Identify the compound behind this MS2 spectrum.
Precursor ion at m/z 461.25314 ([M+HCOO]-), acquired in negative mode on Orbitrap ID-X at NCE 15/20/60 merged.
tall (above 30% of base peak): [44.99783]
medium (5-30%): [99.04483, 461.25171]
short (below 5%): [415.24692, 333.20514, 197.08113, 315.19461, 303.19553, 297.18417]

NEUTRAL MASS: 416.2563
FRAGMENTS: 415.24692 C25H35O5-; 333.20514 C20H29O4-; 99.04483 C5H7O2-; 44.99783 CHO2-
NEUTRAL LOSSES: CH2O2 (formic acid from the adduct) to 415.24692
FORMULA: C25H36O5
RDBE: 8
NP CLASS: Terpenoids / Sesquiterpenoids / Bisabolane sesquiterpenoids
GROUPS: ester, ketone, alcohol, prenyl
SMILES: CC(C)=CCCC1(C)C=CC(OC(=O)C=C(C)C)C(C)(O)C=CC(=O)C(CO)=CC1
NAME: vibsanin B
